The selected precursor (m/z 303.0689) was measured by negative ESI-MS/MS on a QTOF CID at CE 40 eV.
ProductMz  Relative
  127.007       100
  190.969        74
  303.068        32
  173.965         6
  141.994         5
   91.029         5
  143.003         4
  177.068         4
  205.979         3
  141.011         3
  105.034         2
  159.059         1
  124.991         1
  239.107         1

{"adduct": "[M-H]-", "candidate_formulas": "C11H17ClN4O2S (+0.3 ppm), C7H18FN4O4PS (-2.8 ppm), C7H15F2N4O5P (+4.5 ppm), C9H22ClN2O3PS (-5.1 ppm); 61 CHNOPSFCl formulas within 10 ppm", "formula": "C11H17ClN4O2S", "groups": "secondary amine, sulfonamide, pyridine, piperidine, aryl chloride", "smiles": "O=S(=O)(NCC1CCCCN1)c1cc(Cl)cnc1N", "name": "2-amino-5-chloro-N-[(piperidin-2-yl)methyl]pyridine-3-sulfonamide"}
